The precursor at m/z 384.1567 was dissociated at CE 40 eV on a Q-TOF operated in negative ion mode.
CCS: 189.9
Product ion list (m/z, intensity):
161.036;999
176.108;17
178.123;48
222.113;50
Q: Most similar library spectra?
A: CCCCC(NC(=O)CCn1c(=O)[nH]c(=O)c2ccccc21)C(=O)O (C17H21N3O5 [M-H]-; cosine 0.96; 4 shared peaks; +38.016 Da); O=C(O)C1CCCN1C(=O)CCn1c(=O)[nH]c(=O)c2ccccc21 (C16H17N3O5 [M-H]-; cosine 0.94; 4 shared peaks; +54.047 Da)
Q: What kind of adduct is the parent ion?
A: [M-H]-
Q: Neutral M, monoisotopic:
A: 385.1638
Q: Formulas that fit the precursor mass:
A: C16H19F4N7 (+0.4 ppm), C20H23N3O5 (+0.5 ppm), C20H29ClFNOS (-0.7 ppm), C12H27N5O7S (+2.2 ppm); 90 CHNOPSFCl formulas within 10 ppm
Q: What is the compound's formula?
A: C20H23N3O5
Q: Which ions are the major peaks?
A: 222.113 C12H16NO3-, 178.123 C11H16NO-, 161.036 C8H5N2O2-
Q: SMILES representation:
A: O=C(O)C1CC2CCCCC2N1C(=O)CCn1c(=O)[nH]c(=O)c2ccccc21
Q: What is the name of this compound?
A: 1-[3-(2,4-dioxo-1,2,3,4-tetrahydroquinazolin-1-yl)propanoyl]-octahydro-1H-indole-2-carboxylic acid
